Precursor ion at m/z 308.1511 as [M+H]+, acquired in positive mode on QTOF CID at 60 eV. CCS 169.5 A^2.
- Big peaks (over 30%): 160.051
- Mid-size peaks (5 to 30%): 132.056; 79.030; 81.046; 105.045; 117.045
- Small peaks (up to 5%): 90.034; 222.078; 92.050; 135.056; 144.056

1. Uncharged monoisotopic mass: 307.1433
2. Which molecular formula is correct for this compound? C17H17N5O
3. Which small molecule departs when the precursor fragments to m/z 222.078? C5H10O
4. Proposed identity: N-(1-cyclopentyl-1H-1,3-benzodiazol-2-yl)pyrazine-2-carboxamide
5. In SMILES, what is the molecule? O=C(Nc1nc2ccccc2n1C1CCCC1)c1cnccn1
